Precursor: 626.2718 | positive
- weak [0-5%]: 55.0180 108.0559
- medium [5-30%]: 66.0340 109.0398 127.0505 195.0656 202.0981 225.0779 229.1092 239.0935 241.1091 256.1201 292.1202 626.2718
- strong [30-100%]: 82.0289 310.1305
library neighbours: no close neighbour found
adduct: [M+H]+
formula: C33H35N7O6
smiles: C=CC(=O)Nc1cc(Nc2ncc(C(=O)Nc3cc(NC(=O)c4cc(OC)c(OC)c(OC)c4)ccc3C)c(NC)n2)ccc1C
name: CHMFL-BMX-078
instrument: Orbitrap ID-X
collision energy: NCE 20/30/45/60 merged
